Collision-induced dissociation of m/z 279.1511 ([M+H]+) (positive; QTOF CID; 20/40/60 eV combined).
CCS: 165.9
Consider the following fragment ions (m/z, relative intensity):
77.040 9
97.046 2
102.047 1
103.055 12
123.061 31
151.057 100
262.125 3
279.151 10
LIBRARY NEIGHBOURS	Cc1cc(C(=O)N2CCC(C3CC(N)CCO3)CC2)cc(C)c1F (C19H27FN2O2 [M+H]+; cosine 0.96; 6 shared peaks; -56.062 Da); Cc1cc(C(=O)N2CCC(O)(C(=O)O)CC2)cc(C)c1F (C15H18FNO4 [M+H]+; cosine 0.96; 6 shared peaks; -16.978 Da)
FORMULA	C15H19FN2O2
FRAGMENTS	151.057 C9H8FO+, 123.061 C8H8F+
SMILES	c1c(C(=O)N2CC(C)C(C(N)=O)C2)cc(C)c(F)c1C
NAME	(3S,4S)-1-(4-fluoro-3,5-dimethylbenzoyl)-4-methylpyrrolidine-3-carboxamide
